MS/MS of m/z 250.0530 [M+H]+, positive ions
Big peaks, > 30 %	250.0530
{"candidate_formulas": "C12H11NO3S (-1.0 ppm), C6H10F3NO6 (-1.2 ppm), C7H12ClN5OS (+2.5 ppm), C7H11F4NO2S (+4.3 ppm); 13 CHNOPSFCl formulas within 5 ppm", "formula": "C12H11NO3S", "precursor_ion": "C12H12NO3S+", "instrument": "Orbitrap ID-X", "collision_energy": "NCE 20%"}
